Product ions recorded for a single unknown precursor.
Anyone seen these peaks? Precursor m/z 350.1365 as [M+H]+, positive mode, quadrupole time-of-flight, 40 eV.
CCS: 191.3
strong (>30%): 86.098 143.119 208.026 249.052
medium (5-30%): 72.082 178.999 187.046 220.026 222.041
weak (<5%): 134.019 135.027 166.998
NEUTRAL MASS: 349.1283
PRECURSOR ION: C17H24N3OS2+
FRAGMENTS: 249.052 C12H13N2S2+; 143.119 C7H15N2O+; 86.098 C5H12N+
FORMULA: C17H23N3OS2
RDBE: 8
GROUPS: amide, tertiary amine, thiophene, thiazole
SMILES: CCN(CC)C(=O)CN1CCc2sc(-c3csc(C)n3)cc2C1
